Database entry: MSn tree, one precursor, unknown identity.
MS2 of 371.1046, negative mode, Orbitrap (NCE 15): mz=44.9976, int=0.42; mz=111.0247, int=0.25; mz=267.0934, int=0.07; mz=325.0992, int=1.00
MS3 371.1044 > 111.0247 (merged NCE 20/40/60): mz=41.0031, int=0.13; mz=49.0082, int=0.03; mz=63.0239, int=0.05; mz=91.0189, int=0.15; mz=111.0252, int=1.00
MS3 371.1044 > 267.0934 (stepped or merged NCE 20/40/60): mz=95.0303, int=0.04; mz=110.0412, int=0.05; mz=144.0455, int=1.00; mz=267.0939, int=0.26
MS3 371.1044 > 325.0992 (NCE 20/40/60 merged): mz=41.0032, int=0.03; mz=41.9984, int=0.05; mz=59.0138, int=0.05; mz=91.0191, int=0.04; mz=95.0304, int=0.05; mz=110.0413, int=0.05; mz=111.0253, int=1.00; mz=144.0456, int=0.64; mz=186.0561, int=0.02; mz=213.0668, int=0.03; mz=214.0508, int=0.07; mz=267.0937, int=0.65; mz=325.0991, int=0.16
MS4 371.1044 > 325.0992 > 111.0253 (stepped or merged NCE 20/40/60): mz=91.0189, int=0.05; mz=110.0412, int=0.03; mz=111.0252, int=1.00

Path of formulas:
C19H16FN2O5- -(C13H12N2O4)-> C6H4FO-
C19H16FN2O5- -(CH2O2)-> C18H14FN2O3- -(C12H10N2O2)-> C6H4FO-
{"adduct": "[M+HCOO]-", "formula": "C18H15FN2O3", "smiles": "O=C(COc1ccc(F)cc1)NCc1ccnc(-c2ccco2)c1"}
